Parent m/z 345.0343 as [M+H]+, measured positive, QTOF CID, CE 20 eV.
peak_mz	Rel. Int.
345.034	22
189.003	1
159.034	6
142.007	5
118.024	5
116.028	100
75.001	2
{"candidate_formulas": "C16H6F6O2 (-0.5 ppm), C13H14Cl2N4OS (+1.4 ppm), C14H14FO5PS (-3.9 ppm), C13H7F3N2O6 (+4.1 ppm), C9H17F4O3PS2 (-6.6 ppm); 139 CHNOPSFCl formulas within 10 ppm", "formula": "C13H14Cl2N4OS", "fragments": "159.034 C4H7N4OS+; 142.007 C4H4N3OS+; 116.028 C3H6N3S+", "rdbe": "8", "smiles": "Clc1ccc(C(C)(C)NC(=O)Nc2nnc(C)s2)cc1Cl", "name": "1-[2-(3,4-dichlorophenyl)propan-2-yl]-3-(5-methyl-1,3,4-thiadiazol-2-yl)urea"}
